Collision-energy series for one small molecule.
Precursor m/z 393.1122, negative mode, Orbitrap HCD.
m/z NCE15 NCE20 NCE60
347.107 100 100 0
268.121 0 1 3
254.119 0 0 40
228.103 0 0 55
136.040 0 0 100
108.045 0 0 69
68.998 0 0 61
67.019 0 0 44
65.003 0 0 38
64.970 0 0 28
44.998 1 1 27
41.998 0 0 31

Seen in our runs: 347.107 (C17H19N2O4S-) tops the low-energy scan, 136.040 (C7H6NO2-) tops the high-energy scan.
Which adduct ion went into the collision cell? [M+HCOO]-. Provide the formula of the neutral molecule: C17H20N2O4S. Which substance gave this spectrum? N-methyl-4-[3-(2-methylphenyl)pyrrolidine-1-carbonyl]furan-2-sulfonamide. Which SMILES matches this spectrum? CNS(=O)(=O)c1cc(C(=O)N2CCC(c3ccccc3C)C2)co1.
